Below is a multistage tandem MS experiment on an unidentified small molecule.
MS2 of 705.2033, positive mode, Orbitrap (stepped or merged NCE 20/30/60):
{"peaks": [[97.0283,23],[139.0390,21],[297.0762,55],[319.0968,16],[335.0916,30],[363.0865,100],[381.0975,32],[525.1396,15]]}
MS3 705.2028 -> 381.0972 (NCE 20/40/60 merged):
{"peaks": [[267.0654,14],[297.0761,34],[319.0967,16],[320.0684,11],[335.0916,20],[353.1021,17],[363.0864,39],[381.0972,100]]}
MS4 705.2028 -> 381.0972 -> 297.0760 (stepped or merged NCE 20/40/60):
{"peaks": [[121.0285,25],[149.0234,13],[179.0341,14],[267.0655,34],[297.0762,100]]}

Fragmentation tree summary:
C33H37O17+ -(C12H20O10)-> C21H17O7+ -(C4H4O2)-> C17H13O5+
ADDUCT: [M+H]+
FORMULA: C33H36O17
CLASS: Phenylpropanoids and polyketides > Flavonoids > Flavonoid glycosides
SMILES: COc1c(C2OCC(OC(C)=O)C(OC(C)=O)C2OC(C)=O)c(O)cc2oc(-c3ccc(OC4OC(CO)C(O)C(O)C4O)cc3)cc(=O)c12
